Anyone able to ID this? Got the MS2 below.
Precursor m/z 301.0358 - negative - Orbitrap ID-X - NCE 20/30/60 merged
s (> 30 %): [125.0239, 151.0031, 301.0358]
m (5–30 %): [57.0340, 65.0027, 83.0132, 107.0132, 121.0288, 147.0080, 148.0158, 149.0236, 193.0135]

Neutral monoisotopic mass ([M-H]-): 301.0358 + 1.0073 = 302.0431 Da
Even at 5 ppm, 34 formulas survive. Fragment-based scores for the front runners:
C15H10O7 +1.4 ppm, 100%
C13H12F2O4S +2.1 ppm, 100%
C12H11FO8 -2.4 ppm, 100%
Result: C15H10O7 (+1.4 ppm, RDBE 11). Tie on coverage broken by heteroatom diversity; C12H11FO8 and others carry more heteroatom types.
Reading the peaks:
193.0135 C9H5O5-, loss of C6H4O2
151.0031 C7H3O4-, loss of C8H6O3; flavonoid A-ring RDA ion (1,3A-)
149.0236 C8H5O3-, loss of C7H4O4
148.0158 C8H4O3-, loss of C7H5O4
147.0080 C8H3O3-, loss of C7H6O4
107.0132 C6H3O2-, loss of C9H6O5
Which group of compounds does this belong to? Flavonoids
Our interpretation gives Viscidulin I (C15H10O7): O=c1c(O)c(-c2c(O)cccc2O)oc2cc(O)cc(O)c12
